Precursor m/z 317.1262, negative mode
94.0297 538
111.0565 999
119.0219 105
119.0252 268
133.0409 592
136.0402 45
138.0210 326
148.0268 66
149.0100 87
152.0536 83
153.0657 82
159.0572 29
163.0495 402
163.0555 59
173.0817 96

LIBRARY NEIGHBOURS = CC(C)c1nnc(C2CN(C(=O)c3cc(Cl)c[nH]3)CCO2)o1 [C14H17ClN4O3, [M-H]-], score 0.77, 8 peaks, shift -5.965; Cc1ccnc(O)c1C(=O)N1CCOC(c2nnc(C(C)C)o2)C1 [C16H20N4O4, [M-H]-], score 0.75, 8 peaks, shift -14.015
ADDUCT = [M-H]-
NEUTRAL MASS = 318.1328
CANDIDATE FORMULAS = C15H18N4O4 (+2.1 ppm), C13H20F2N4OS (+2.8 ppm), C13H23N2O5P (-3.1 ppm), C13H23FN4S2 (-4.2 ppm); 43 CHNOPSFCl formulas within 10 ppm
FORMULA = C15H18N4O4
SMILES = CC(C)c1nnc(C2CN(C(=O)c3ncccc3O)CCO2)o1
INSTRUMENT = Bruker timsTOF Pro 2
COLLISION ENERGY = 40 eV
CCS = 172.6
